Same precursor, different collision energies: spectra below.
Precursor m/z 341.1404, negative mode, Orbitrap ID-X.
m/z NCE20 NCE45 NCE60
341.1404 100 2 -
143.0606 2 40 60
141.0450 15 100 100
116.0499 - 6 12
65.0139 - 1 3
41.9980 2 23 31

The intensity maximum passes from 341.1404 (C21H17N4O-) at low energy to 141.0450 (C9H5N2-) at high energy.
ADDUCT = [M-H]-
FRAGMENTS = 143.0606 C9H7N2-, 141.0450 C9H5N2-, 116.0499 C8H6N-, 41.9980 CNO-
FORMULA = C21H18N4O
SMILES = Cc1ccc2nc(C)c(C(=O)NN=Cc3c[nH]c4ccccc34)cc2c1
